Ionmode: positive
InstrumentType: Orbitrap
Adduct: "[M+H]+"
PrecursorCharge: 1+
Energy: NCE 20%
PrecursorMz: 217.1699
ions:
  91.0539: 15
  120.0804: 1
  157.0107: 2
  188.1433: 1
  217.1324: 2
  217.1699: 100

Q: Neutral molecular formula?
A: C14H20N2
Q: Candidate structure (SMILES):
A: c1ccc(CN2CCC3(CC2)CNC3)cc1
